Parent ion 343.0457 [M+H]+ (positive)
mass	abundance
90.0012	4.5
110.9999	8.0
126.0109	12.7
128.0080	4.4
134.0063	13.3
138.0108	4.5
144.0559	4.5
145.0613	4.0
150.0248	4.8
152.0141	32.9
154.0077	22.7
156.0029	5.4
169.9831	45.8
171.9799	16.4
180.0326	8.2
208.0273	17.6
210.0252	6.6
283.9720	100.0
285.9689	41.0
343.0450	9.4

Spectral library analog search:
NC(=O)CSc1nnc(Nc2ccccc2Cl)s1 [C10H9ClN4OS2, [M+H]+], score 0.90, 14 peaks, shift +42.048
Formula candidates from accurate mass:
C13H15ClN4OS2 (+2.5 ppm), C14H14O8S (-7.4 ppm), C14H10N6OS2 (+7.8 ppm), C10H17Cl2N4O3P (-9.1 ppm), C18H6F4N2O (-9.4 ppm); 126 CHNOPSFCl formulas within 10 ppm
What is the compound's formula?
C13H15ClN4OS2
Which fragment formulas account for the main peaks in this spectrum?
283.9720 C10H7ClN3OS2+, 126.0109 C6H5ClN+, 110.9999 C6H4Cl+, 90.0012 C2H4NOS+
The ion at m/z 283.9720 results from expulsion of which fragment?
C3H9N
List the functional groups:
amide; aniline nitrogen; thioether; benzene ring; aryl chloride
Structural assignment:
c1(Nc2ccccc2Cl)nnc(SCC(=O)NC(C)C)s1
Instrument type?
Bruker timsTOF Pro 2
CE:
20/40/60 eV combined
Collision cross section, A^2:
180.6
